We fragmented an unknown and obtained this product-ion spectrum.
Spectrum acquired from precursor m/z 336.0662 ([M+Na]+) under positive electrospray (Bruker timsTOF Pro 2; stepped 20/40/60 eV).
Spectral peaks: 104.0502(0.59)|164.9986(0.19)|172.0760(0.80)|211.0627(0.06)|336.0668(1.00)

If [M+Na]+ is correct, the neutral compound is 336.0662 - 22.9892 = 313.0770 Da.
Taking C17H15NO3S from the 53 candidates at 10 ppm (-0.9 ppm error, RDBE 11).
Interpretation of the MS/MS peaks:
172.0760 C11H10NO+, loss of C6H5NaO2S
164.9986 C6H6NaO2S+, loss of C11H9NO
Each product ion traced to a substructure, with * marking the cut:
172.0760 *Cc1nc(-c2ccccc2)oc1C
164.9986 *S(=O)(=O)c1ccccc1
The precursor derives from 4-[(benzenesulfonyl)methyl]-5-methyl-2-phenyl-1,3-oxazole (C17H15NO3S), SMILES c1(C)oc(-c2ccccc2)nc1CS(=O)(=O)c1ccccc1.
